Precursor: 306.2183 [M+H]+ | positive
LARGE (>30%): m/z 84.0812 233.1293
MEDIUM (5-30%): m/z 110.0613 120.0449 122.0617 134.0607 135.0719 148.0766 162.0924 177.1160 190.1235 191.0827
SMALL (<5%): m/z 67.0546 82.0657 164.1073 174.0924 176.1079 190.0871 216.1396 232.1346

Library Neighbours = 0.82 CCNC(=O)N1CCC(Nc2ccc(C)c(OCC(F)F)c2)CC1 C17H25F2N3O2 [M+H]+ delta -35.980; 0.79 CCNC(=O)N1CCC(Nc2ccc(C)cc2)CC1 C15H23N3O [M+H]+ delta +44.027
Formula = C17H27N3O2
Diagnostic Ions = 84.0812 = tetrahydropyridinium (piperidine type)
Groups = aniline nitrogen; urea; benzene ring; piperidine
Smiles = CCCOc1cccc(NC2CCN(C(=O)NCC)CC2)c1
Instrument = Bruker timsTOF Pro 2
Collision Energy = 40 eV
Ccs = 178.4
